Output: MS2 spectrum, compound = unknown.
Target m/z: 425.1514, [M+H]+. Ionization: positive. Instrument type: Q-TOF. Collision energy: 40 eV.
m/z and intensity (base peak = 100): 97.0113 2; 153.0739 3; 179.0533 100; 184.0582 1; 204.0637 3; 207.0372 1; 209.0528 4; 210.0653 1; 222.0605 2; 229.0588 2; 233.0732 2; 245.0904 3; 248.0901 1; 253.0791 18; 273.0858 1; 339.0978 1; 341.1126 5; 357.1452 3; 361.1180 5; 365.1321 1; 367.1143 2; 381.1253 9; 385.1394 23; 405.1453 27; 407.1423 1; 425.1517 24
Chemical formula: C21H23F3N2O2S. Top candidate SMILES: O=C(Nc1ccc(N2CCOCC2)cc1C(F)(F)F)c1cc2c(s1)CCCCC2.
